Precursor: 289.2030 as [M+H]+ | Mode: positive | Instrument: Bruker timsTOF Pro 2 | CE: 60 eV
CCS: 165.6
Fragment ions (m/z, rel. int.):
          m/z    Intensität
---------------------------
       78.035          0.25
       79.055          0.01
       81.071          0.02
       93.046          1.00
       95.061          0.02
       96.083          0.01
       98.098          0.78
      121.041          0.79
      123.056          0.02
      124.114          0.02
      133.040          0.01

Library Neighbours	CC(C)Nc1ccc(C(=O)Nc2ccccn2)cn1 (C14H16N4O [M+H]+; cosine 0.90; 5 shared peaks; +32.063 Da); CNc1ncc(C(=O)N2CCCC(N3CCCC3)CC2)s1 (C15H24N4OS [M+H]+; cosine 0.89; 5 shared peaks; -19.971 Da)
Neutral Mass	288.1950
Candidate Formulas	C16H24N4O (+2.5 ppm), C16H32S2 (+4.1 ppm), C13H28N4OS (-9.2 ppm); 9 CHNOPSFCl formulas within 10 ppm
Formula	C16H24N4O
Groups	amide, tertiary amine, pyridine, pyrrolidine
Smiles	Nc1ccncc1C(=O)N1CCCC(N2CCCC2)CC1
